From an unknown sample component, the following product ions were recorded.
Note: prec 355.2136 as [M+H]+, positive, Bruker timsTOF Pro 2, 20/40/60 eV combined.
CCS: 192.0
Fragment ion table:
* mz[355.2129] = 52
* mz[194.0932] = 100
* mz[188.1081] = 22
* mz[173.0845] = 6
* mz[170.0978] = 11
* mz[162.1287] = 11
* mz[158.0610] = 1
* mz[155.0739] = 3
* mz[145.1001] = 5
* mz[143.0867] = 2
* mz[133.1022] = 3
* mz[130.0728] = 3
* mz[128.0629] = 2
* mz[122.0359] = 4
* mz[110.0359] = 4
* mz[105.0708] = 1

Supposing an [M+H]+ ion, M works out to 355.2136 - 1.0073 = 354.2063 Da.
Formula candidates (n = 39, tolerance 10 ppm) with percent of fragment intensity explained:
C13H26N10S +0.2 ppm, 92%
C17H27FN4O3 -1.1 ppm, 89%
C20H26N4O2 +2.1 ppm, 95%
C15H27ClN8 +4.5 ppm, 90%
C13H23FN10O +6.5 ppm, 97%
Tie-break: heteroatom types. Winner C20H26N4O2 (+2.1 ppm, RDBE 10); runner-up C13H23FN10O needs more element kinds.
Fragment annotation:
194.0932 C9H12N3O2+, loss of C11H15N
188.1081 C12H14NO+, loss of C8H13N3O
173.0845 C9H9N4+, loss of C11H18O2
170.0978 C12H12N+, loss of C8H15N3O2
162.1287 C11H16N+, loss of C9H11N3O2
122.0359 C5H4N3O+, loss of C15H23NO
110.0359 C4H4N3O+, loss of C16H23NO
So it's n1(CC2CCOC2)nccc1NC(=O)N1CCc2cc(C)cc(C)c2C1, which fits C20H26N4O2.
Any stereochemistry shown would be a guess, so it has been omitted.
